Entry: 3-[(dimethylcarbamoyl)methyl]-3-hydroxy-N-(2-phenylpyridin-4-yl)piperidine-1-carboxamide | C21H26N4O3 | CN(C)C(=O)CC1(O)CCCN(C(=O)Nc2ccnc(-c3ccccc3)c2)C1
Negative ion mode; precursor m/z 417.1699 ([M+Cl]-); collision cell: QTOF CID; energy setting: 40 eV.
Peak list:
363.183 ... 9 C21H23N4O2-; 295.123 ... 10; 294.125 ... 100 C17H16N3O2-
251.120 ... 9; 251.116 ... 9; 195.058 ... 3
169.078 ... 3 C11H9N2-; 98.062 ... 3 C5H8NO-
CCS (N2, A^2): 203.4
